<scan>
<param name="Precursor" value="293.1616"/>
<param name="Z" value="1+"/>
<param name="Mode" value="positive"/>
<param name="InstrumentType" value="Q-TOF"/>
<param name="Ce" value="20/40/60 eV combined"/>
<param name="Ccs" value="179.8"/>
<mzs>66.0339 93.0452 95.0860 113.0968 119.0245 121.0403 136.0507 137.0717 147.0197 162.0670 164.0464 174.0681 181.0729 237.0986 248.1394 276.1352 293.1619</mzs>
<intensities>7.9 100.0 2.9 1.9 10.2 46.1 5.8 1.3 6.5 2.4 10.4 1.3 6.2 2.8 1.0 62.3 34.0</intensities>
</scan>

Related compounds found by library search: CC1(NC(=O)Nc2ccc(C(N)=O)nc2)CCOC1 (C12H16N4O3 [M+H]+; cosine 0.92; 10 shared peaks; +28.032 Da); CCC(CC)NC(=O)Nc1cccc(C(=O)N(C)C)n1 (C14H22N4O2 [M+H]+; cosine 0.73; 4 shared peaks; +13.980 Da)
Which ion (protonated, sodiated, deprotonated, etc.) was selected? [M+H]+
Which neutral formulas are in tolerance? C14H20N4O3 (+2.7 ppm), C9H21ClN8O (+5.6 ppm), C14H20F4N2 (-6.6 ppm), C14H23ClF2N2 (+8.7 ppm), C9H18F2N8O (-9.7 ppm); 15 CHNOPSFCl formulas within 10 ppm
Formula: C14H20N4O3
Fragment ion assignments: 276.1352 C14H18N3O3+; 121.0403 C6H5N2O+; 93.0452 C5H5N2+
Compound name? 5-{[(2,2-dimethyloxan-4-yl)carbamoyl]amino}pyridine-2-carboxamide
Q: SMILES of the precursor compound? CC1(C)CC(NC(=O)Nc2ccc(C(N)=O)nc2)CCO1
